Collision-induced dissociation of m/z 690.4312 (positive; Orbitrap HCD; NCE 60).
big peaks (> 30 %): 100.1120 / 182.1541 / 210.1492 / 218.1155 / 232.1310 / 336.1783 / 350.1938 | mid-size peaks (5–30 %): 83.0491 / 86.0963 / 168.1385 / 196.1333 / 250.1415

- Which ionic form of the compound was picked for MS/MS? [M+Na]+
- If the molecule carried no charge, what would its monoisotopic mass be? 667.4408
- What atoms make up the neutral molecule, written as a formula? C35H61N3O9
- Are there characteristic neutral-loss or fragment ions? 86.0963 = leucine/isoleucine immonium
- Which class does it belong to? Depsipeptides
- Key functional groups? lactone; lactam
- Annotated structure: CCC(C)C1C(=O)OC(C(C)C)C(=O)N(C)C(C(C)C)C(=O)OC(C(C)C)C(=O)N(C)C(C(C)C)C(=O)OC(CC(C)C)C(=O)N1C
